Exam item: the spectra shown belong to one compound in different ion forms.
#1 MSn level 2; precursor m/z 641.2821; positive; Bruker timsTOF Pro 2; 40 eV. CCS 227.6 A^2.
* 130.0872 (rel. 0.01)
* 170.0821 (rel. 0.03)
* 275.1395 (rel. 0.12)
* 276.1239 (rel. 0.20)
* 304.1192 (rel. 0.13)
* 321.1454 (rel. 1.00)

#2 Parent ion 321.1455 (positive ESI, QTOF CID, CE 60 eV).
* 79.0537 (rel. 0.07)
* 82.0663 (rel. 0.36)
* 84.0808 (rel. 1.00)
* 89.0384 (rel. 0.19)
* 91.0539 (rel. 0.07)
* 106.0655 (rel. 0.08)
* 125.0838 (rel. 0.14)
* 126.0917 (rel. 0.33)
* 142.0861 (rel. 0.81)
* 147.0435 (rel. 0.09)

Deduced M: 320.1374 from 641.2821 as [2M+H]+, 320.1382 from 321.1455 as [M+H]+.
What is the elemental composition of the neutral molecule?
C16H20N2O5
Which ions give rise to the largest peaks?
from the [2M+H]+ precursor, 321.1454 C16H21N2O5+, 304.1192 C16H18NO5+, 276.1239 C15H18NO4+, 275.1395 C15H19N2O3+
Canonical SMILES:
C1(C)(C(=O)O)CCN(C(=O)COc2ccc(CC(N)=O)cc2)C1
